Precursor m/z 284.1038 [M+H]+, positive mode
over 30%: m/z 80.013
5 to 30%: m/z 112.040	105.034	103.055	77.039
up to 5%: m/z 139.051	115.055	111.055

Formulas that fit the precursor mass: C8H19ClN5O2P (+0.1 ppm), C12H20ClF2NS (-2.8 ppm), C15H13N3O3 (+2.9 ppm), C12H17N3O3S (-9.0 ppm); 29 CHNOPSFCl formulas within 10 ppm. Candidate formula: C15H13N3O3. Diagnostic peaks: 77.039 = phenyl. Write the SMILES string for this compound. COc1ccc(=O)n(Cc2cc(-c3ccccc3)on2)n1. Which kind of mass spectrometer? Bruker timsTOF Pro 2. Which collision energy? 60 eV. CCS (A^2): 162.2.
